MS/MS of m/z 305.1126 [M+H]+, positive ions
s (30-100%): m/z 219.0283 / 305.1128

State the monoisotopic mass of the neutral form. 304.1046
Q: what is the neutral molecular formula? C16H17FN2OS
Write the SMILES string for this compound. c1(C)sc(C(=O)N2CCC(N)C2)cc1-c1ccc(F)cc1
Proposed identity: (3R)-1-[4-(4-fluorophenyl)-5-methylthiophene-2-carbonyl]pyrrolidin-3-amine
Instrument: Bruker timsTOF Pro 2
CE: 20 eV
CCS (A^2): 174.2
